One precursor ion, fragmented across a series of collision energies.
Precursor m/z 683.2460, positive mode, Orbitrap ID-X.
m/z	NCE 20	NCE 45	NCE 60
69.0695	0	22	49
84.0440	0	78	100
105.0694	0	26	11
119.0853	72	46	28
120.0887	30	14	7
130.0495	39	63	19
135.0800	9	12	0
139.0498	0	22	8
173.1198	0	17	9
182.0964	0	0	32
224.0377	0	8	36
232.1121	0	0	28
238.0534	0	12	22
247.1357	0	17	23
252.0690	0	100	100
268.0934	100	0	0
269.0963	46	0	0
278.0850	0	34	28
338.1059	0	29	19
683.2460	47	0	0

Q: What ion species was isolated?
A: [M+H]+
Q: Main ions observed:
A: 338.1059 C16H20NO5S+, 252.0690 C12H14NO3S+, 238.0534 C11H12NO3S+, 224.0377 C10H10NO3S+, 182.0964 C13H12N+, 173.1198 C12H15N+, 119.0853 C9H11+, 105.0694 C8H9+
Q: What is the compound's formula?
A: C35H42N2O8S2
Q: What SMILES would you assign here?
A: CCN1C(=CC=CC=CC=CC2=[N+](CCCCCC(=O)O)c3ccc(S(=O)(=O)O)cc3C2(C)C)C(C)(C)c2cc(S(=O)(=O)[O-])ccc21
